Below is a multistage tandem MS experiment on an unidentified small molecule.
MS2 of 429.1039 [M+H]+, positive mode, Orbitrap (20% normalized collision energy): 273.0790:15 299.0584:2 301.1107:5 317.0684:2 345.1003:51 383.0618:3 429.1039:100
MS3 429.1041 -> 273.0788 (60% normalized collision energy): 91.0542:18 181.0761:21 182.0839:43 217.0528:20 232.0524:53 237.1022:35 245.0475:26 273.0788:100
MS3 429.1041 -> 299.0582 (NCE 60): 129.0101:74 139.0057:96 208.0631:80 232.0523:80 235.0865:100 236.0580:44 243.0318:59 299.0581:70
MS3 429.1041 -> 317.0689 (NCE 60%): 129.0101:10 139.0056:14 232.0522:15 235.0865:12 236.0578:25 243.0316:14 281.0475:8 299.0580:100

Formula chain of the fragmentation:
C22H22ClN2O3S+ -(C7H8O2S)-> C15H14ClN2O+
C22H22ClN2O3S+ -(C6H10OS)-> C16H12ClN2O2+
C22H22ClN2O3S+ -(C6H8S)-> C16H14ClN2O3+
formula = C22H21ClN2O3S
smiles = CCOC(=O)C1=C(N)N(c2ccc(Cl)cc2)C2=C(C(=O)CCC2)C1c1cccs1
